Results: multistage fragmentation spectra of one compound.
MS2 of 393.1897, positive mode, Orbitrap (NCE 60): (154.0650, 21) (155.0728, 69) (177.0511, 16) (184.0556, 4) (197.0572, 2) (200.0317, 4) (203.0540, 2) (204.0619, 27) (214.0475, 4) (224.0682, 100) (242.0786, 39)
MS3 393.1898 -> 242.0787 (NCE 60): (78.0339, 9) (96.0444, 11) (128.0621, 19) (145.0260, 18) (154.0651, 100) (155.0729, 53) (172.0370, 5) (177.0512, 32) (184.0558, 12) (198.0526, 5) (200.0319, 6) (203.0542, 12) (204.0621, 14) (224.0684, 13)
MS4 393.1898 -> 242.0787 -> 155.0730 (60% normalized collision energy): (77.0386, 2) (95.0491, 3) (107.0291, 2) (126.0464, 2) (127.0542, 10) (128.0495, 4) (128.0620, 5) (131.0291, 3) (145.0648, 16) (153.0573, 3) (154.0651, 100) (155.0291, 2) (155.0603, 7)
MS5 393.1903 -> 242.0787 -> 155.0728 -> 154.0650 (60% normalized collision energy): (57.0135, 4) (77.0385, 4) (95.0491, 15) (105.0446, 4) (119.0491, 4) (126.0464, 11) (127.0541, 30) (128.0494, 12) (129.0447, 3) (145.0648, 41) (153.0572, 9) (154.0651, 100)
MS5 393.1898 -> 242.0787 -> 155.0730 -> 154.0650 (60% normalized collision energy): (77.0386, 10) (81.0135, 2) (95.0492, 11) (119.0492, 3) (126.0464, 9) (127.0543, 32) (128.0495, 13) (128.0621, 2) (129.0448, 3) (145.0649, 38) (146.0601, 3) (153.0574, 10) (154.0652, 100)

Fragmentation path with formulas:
C20H24F3N4O+ -(C8H13N3)-> C12H11F3NO+ -(CH2F3O)-> C11H9N+ -(H)-> C11H8N+
C20H24F3N4O+ -(C8H13N3)-> C12H11F3NO+ -(CH2F3O)-> C11H9N+ -(H)-> C11H8N+
1. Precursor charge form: [M+H]+
2. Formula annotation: C20H23F3N4O
3. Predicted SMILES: O=C(c1ccc(C(F)(F)F)cc1N1CCCC1)N1CCC(c2cn[nH]c2)CC1
